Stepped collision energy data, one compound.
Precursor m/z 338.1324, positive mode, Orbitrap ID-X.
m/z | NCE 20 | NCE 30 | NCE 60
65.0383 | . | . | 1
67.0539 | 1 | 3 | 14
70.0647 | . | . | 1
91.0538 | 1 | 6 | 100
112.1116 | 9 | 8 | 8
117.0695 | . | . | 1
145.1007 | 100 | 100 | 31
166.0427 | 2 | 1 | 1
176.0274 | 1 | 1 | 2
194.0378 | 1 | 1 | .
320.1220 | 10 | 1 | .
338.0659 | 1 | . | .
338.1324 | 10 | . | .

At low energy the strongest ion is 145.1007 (C11H13+), but at high energy 91.0538 (C7H7+) outgrows it.
Question: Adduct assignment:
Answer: [M+H]+
Question: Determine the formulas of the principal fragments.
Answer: 145.1007 C11H13+; 91.0538 C7H7+; 67.0539 C5H7+
Question: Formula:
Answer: C19H19N3OS
Question: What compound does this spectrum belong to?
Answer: N-(5-methyl-2,1,3-benzothiadiazol-4-yl)-1-phenylcyclopentanecarboxamide
Question: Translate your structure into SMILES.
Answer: Cc1ccc2nsnc2c1NC(=O)C1(c2ccccc2)CCCC1
